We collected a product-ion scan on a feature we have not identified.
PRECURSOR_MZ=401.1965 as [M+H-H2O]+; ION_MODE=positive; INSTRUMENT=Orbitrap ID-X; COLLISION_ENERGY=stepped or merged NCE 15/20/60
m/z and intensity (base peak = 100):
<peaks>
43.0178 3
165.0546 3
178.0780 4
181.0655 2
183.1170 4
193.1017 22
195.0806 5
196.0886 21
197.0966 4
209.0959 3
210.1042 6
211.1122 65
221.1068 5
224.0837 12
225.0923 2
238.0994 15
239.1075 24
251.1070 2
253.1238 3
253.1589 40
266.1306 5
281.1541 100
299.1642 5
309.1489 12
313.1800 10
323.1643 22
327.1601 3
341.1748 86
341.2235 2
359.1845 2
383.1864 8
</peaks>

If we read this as [M+H-H2O]+, the neutral should be 401.1965 + 17.0033 = 418.1998 Da.
Within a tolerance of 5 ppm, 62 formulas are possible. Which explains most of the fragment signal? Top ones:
C14H24F2N10O3 -0.7 ppm, 97%
C14H32FN4O7P +1.3 ppm, 82%
C23H30O7 +1.5 ppm, 98%
C24H26N4O3 -1.7 ppm, 81%
m/z 165.0546: C9H9O3+ (C23H30O7); unassigned (C14H24F2N10O3).
Fragment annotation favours C23H30O7, with a +1.5 ppm error and RDBE of 9.
Identify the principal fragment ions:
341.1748 C21H25O4+, loss of acetic acid (C2H4O2)
281.1541 C19H21O2+, loss of C4H8O4
253.1589 C18H21O+, loss of C5H8O5
239.1075 C16H15O2+, loss of C7H14O4
211.1122 C15H15O+, loss of C8H14O5
Chemical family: Lipids and lipid-like molecules > Prenol lipids > Diterpenoids
The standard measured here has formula C23H30O7 and structure C1(C)(C(=O)OC)CCC(=O)C2(C)c3c(O)cc(C(C)C)cc3C(O)C(OC(C)=O)C12.
